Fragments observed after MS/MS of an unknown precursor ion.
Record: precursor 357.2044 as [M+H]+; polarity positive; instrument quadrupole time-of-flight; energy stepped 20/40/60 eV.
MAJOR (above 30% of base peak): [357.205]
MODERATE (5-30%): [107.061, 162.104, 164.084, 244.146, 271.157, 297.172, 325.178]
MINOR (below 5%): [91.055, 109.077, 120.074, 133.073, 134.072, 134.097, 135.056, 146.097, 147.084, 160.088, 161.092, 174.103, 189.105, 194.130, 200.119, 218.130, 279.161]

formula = C18H24N6O2
smiles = [nH]1nc(COC)nc1C1CN(C(=O)c2cc(C)nc(C)n2)CC1C1CC1
